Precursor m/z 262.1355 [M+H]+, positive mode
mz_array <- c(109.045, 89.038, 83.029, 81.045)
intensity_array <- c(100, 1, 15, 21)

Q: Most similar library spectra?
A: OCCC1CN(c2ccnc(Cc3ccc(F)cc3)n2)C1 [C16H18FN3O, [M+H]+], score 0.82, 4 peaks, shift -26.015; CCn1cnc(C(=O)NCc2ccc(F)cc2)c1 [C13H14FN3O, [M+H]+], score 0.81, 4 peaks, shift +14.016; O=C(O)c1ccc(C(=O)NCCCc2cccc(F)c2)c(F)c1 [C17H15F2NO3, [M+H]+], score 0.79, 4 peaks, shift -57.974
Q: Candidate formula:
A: C14H16FN3O
Q: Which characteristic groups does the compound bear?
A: amide, benzene ring, imidazole, aryl fluoride
Q: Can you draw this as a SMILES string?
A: CCC(C(=O)NCc1ncc[nH]1)c1ccc(F)cc1
Q: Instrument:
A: Bruker timsTOF Pro 2
Q: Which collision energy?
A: 60 eV
Q: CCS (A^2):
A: 164.4
